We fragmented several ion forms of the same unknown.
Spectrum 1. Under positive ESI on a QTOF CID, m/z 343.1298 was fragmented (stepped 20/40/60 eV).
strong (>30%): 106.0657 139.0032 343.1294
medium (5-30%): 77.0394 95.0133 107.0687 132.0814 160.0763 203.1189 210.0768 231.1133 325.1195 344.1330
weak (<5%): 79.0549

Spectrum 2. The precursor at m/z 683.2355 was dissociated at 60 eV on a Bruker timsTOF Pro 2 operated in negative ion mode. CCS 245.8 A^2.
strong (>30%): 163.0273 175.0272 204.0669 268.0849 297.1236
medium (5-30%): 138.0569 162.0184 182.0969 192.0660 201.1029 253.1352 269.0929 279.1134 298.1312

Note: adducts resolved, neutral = 342.1225 from 343.1298 as [M+H]+; 342.1214 from 683.2355 as [2M-H]-.
Proposed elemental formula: C18H18N2O5. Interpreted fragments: from the [2M-H]- precursor, 297.1236 C17H17N2O3-; 279.1134 C17H15N2O2-; 204.0669 C11H10NO3-; 192.0660 C10H10NO3-; 138.0569 C7H8NO2-. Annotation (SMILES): CCN(C(=O)c1ccc(C(=O)O)o1)C1CCN(c2ccccc2)C1=O. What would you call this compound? 5-[ethyl(2-oxo-1-phenylpyrrolidin-3-yl)carbamoyl]furan-2-carboxylic acid.
